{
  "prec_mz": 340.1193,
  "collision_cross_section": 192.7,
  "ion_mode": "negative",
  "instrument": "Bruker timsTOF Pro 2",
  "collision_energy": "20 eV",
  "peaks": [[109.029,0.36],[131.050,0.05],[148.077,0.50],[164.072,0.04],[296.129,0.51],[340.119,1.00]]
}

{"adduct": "[M-H]-", "candidate_formulas": "C19H19NO5 (+0.7 ppm), C11H20F5NO5 (+1.2 ppm), C10H21F5N3O2P (-7.6 ppm), C11H21ClF5N3O (-8.1 ppm), C11H20FN3O8 (+9.2 ppm); 62 CHNOPSFCl formulas within 10 ppm", "formula": "C19H19NO5", "fragments": "296.129 C18H18NO3-; 164.072 C9H10NO2-; 148.077 C9H10NO-; 131.050 C9H7O-; 109.029 C6H5O2-", "groups": "carboxylic acid; amide; benzene ring", "smiles": "O=C(CCc1ccccc1C(=O)O)NCC1COc2ccccc2O1"}
